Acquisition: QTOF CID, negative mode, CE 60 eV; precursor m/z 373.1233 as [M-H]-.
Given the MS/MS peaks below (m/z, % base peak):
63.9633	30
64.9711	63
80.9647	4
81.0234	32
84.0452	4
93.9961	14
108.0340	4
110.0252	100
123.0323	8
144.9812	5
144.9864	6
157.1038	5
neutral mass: 374.1300
precursor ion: C19H21N2O4S-
fragments: 157.1038 C12H13-, 123.0323 C6H5NO2-, 110.0252 C5H4NO2-, 93.9961 CH4NO2S-, 81.0234 C4H3NO-, 64.9711 HO2S-, 63.9633 O2S-
formula: C19H22N2O4S
rdbe: 10
groups: amide; sulfonamide; benzene ring; furan
smiles: CNS(=O)(=O)c1ccc(C(=O)N2CC3CCCCC32c2ccccc2)o1
